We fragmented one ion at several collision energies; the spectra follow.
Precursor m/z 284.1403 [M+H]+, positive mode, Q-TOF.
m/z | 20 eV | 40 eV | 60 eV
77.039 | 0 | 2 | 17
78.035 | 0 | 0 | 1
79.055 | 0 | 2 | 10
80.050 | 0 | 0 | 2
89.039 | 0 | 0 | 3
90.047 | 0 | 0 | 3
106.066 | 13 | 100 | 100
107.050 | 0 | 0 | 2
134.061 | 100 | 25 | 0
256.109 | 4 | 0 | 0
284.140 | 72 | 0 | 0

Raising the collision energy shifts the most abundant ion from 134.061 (C8H8NO+) to 106.066 (C7H8N+).
Fragments	134.061 C8H8NO+; 106.066 C7H8N+; 77.039 C6H5+
Formula	C16H17N3O2
Smiles	NC(=O)c1ccc(Cn2cnc(C3CCC3)cc2=O)cc1
Name	4-[(4-cyclobutyl-6-oxo-1,6-dihydropyrimidin-1-yl)methyl]benzamide
